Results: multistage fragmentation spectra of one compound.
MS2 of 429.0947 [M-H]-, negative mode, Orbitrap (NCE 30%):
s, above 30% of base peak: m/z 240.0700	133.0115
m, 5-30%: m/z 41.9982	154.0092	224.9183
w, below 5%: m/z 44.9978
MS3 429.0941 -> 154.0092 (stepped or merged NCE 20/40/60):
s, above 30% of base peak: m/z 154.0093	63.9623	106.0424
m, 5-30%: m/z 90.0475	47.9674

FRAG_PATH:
C21H21N2O4S2- -(C14H15N2O2S)-> C7H6O2S-
FORMULA: C21H22N2O4S2
SMILES: O=C(NCCc1ccc(S(=O)(=O)N2CCOCC2)cc1)c1cc2ccccc2s1
